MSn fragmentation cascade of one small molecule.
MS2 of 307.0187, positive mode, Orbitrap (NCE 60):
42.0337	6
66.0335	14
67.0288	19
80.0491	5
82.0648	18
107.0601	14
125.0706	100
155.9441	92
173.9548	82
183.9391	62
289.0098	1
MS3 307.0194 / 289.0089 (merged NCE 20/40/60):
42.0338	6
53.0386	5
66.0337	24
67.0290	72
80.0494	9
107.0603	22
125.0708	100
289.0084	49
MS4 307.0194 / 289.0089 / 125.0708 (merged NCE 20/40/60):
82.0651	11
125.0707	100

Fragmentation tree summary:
C12H12BrN4O+, minus H2O gives C12H10BrN4+
1. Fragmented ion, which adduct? [M+H]+
2. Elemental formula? C12H11BrN4O
3. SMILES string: Cc1cc(C)nc(NC(=O)c2cncc(Br)c2)n1
